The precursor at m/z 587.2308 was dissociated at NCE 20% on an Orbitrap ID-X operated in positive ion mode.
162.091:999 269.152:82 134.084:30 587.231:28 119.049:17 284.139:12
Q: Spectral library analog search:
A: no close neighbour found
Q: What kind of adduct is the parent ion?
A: [M+H]+
Q: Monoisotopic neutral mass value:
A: 586.2250
Q: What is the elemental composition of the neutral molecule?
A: C32H34N4O5S
Q: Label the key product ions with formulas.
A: 162.091 C10H12NO+; 134.084 C8H10N2+
Q: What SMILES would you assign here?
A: COc1ccc(-c2cccc(C(=O)N(C)C)c2)cc1S(=O)(=O)Nc1cccc(NCCNC(=O)c2cccc(C)c2)c1
Q: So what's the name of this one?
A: Orexin 2 Receptor Agonist
